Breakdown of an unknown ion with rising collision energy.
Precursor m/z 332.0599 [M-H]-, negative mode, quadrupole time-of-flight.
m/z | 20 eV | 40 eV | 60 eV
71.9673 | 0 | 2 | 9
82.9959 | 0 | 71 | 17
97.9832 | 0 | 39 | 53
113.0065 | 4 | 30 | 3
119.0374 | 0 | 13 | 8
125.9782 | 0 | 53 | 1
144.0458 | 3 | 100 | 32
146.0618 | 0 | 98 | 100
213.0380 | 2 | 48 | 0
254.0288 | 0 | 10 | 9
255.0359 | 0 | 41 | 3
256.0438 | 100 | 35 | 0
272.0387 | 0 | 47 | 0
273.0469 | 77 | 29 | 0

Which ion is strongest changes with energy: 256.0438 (C14H10NO2S-) at the low end, 146.0618 (C9H8NO-) at the high end.
fragments	273.0469 C14H11NO3S-; 272.0387 C14H10NO3S-; 256.0438 C14H10NO2S-; 146.0618 C9H8NO-; 144.0458 C9H6NO-; 125.9782 C5H2O2S-; 119.0374 C7H5NO-; 113.0065 C5H5OS-
formula	C16H15NO5S
smiles	COc1ccsc1C(=O)NC(C(=O)O)c1ccc2c(c1)CCO2
